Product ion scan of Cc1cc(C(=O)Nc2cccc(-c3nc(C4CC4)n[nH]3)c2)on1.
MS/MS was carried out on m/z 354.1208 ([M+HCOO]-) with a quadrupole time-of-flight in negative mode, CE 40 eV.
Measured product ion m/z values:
225.079|1.00
223.097|0.05
209.082|0.05
165.043|0.03
Ion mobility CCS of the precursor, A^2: 187.1
